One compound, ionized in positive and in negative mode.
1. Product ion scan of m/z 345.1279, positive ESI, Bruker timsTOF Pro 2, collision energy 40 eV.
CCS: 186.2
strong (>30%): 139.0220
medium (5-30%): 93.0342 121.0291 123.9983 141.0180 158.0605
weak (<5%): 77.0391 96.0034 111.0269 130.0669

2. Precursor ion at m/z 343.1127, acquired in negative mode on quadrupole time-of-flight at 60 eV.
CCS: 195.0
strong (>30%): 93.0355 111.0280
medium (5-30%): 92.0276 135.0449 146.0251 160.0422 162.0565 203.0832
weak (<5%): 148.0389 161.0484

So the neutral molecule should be 344.1206 from 345.1279 as [M+H]+, 344.1200 from 343.1127 as [M-H]-.
formula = C18H20N2O3S
fragments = from the [M+H]+ precursor, 158.0605 C10H8NO+, 139.0220 C7H7OS+, 123.9983 C6H4OS+, 121.0291 C7H5O2+, 93.0342 C6H5O+
smiles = CCc1ccc(C(=O)N2CCN(C(=O)c3cccc(O)c3)CC2)s1
name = 3-[4-(5-ethylthiophene-2-carbonyl)piperazine-1-carbonyl]phenol
